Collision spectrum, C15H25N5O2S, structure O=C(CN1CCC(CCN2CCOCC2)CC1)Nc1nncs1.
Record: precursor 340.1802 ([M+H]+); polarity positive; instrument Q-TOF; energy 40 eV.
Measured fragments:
96.0812	13	C6H10N+
100.0761	4	C5H10NO+
124.1124	23	C8H14N+
126.1282	100	C8H16N+
152.1075	33	C9H14NO+
211.1805	7	C12H23N2O+
253.1121	11	C11H17N4OS+
Collision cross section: 176.7
